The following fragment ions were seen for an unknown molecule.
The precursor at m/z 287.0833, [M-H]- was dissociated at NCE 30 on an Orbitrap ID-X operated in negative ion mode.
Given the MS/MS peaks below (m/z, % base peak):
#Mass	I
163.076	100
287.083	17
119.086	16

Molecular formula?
C16H17O3P
Anyone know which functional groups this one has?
benzene ring
Any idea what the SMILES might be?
Cc1cc(C)c(C(=O)P(=O)(O)c2ccccc2)c(C)c1
